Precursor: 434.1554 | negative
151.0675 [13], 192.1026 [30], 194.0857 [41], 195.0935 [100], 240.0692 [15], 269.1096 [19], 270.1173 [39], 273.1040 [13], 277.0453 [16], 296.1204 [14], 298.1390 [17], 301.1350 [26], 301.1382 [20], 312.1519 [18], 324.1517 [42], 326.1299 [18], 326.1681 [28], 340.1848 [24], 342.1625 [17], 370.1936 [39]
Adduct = [M-H]-
Candidate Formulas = C21H26FN3O4S (-0.3 ppm), C13H30FN5O6S2 (+1.2 ppm), C20H24F2N5O2P (-2.0 ppm), C18H24F3N3O6 (+2.2 ppm), C16H29F4N3O2S2 (-2.4 ppm); 91 CHNOPSFCl formulas within 5 ppm
Formula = C21H26FN3O4S
Precursor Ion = C21H25FN3O4S-
Groups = amide, aniline nitrogen, sulfonamide, benzene ring, morpholine, aryl fluoride
Smiles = CCN(CC)C(=O)c1ccc(S(=O)(=O)Nc2cc(F)cc(N3CCOCC3)c2)cc1
Instrument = Orbitrap ID-X
Collision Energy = NCE 60
